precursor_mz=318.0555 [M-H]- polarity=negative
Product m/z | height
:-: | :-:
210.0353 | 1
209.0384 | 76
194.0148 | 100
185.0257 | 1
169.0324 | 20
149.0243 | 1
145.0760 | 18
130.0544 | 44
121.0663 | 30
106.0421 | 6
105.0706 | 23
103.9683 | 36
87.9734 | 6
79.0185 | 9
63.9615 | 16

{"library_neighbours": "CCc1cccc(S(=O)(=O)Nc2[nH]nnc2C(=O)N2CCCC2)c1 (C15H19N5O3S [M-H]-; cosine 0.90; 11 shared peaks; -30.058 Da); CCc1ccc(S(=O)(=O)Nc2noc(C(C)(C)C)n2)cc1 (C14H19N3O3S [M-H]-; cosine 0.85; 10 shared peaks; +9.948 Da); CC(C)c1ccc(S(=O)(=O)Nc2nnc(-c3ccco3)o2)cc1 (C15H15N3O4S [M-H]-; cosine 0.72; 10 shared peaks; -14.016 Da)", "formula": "C14H13N3O4S", "smiles": "CCc1cccc(S(=O)(=O)Nc2nnc(-c3ccco3)o2)c1", "instrument": "Bruker timsTOF Pro 2", "collision_energy": "60 eV", "ccs": "174.3"}
